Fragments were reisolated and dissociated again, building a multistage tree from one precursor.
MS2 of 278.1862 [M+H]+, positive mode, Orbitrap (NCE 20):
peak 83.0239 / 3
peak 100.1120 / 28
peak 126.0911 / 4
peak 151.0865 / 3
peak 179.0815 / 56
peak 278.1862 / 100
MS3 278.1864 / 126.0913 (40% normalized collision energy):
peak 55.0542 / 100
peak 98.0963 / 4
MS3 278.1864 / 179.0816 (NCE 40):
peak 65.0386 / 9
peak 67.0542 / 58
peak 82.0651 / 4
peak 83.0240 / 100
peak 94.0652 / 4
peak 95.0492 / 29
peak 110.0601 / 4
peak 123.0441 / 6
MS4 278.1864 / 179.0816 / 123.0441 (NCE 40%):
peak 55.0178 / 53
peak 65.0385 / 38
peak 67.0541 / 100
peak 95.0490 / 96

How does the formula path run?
C15H24N3O2+, minus C8H12N2O gives C7H12NO+
C15H24N3O2+, minus C6H13N gives C9H11N2O2+, minus C2H4N2 gives C7H7O2+
1. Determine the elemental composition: C15H23N3O2
2. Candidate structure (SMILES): Cc1noc(C2C(C(=O)N3CCCCCC3)C2(C)C)n1
